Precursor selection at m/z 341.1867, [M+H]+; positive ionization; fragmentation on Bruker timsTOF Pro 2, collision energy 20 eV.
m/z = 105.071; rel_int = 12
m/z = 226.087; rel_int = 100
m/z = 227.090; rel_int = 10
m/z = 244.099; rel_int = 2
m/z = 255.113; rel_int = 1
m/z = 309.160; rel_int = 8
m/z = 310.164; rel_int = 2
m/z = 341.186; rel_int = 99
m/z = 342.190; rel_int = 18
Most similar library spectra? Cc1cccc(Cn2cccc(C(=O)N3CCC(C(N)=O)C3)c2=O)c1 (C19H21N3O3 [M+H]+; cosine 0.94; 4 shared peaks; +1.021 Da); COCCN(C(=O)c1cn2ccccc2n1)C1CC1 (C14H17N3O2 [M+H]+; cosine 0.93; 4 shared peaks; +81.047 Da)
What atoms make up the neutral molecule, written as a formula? C20H24N2O3
Label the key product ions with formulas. 309.160 C19H21N2O2+, 226.087 C14H12NO2+, 105.071 C8H9+
Structure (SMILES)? COC1CCN(C(=O)c2cccn(Cc3cccc(C)c3)c2=O)CC1
State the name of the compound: 3-(4-methoxypiperidine-1-carbonyl)-1-[(3-methylphenyl)methyl]-1,2-dihydropyridin-2-one
